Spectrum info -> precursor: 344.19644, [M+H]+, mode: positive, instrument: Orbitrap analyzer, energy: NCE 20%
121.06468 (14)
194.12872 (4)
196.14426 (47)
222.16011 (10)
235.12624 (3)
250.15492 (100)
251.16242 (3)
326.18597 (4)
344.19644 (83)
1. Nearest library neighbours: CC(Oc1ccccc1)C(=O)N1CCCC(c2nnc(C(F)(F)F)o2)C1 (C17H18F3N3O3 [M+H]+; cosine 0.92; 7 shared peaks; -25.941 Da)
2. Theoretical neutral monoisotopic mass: 343.1896
3. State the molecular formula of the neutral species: C19H25N3O3
4. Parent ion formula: C19H26N3O3+
5. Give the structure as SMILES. c1(C(C)C)nnc(C2CCN(C(=O)C(C)Oc3ccccc3)CC2)o1
